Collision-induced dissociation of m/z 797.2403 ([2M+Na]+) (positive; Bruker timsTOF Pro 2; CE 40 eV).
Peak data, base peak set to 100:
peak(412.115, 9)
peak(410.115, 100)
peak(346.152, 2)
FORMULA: C19H21N3O4S
NAME: 3-(2,4-dimethoxyphenyl)-5-[(3,5-dimethylphenyl)methanesulfonyl]-4H-1,2,4-triazole
SMILES: c1cc(-c2nnc(S(=O)(=O)Cc3cc(C)cc(C)c3)[nH]2)c(OC)cc1OC
